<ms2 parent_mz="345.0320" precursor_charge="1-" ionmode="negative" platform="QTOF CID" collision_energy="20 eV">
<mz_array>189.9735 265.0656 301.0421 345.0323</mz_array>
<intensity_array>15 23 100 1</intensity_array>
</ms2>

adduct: [M-H]-
neutral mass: 346.0390
candidate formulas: C13H15ClN2O5S (+0.7 ppm), C16H12Cl2N4O (+1.3 ppm), C18H12ClFO4 (-4.4 ppm), C11H12Cl2F4N4 (+5.1 ppm), C12H18ClF2O3PS (+6.3 ppm); 136 CHNOPSFCl formulas within 10 ppm
formula: C13H15ClN2O5S
precursor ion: C13H14ClN2O5S-
fragments: 301.0421 C12H14ClN2O3S-; 265.0656 C12H13N2O3S-; 189.9735 C6H5ClNO2S-
rdbe: 7
name: 2-chloro-4-{[(2-methyl-5-oxopyrrolidin-2-yl)methyl]sulfamoyl}benzoic acid
smiles: CC1(CNS(=O)(=O)c2ccc(C(=O)O)c(Cl)c2)CCC(=O)N1
